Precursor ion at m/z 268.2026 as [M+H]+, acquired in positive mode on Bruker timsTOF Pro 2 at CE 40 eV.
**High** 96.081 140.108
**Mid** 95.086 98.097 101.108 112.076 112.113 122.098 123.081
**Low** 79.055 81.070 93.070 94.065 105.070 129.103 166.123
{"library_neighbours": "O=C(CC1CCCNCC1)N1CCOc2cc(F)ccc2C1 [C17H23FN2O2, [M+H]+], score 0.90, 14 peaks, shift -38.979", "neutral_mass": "267.1947", "candidate_formulas": "C7H25N9S (-0.1 ppm), C11H26FN3O3 (-1.9 ppm), C14H25N3O2 (+2.4 ppm), C9H26ClN7 (+5.6 ppm), C7H22FN9O (+8.2 ppm)", "formula": "C14H25N3O2", "precursor_ion": "C14H26N3O2+", "smiles": "CC1(C)C(=O)NCCN1C(=O)CC1CCCNCC1"}
